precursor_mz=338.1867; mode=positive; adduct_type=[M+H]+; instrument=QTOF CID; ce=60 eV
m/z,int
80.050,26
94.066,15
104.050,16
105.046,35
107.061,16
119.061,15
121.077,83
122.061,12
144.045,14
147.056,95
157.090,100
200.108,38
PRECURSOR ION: C20H24N3O2+
FORMULA: C20H23N3O2
GROUPS: amide, alcohol, benzene ring, pyridine, indole
SMILES: CC(C)(C)c1ccc2[nH]c(C(=O)NC(CO)c3cccnc3)cc2c1
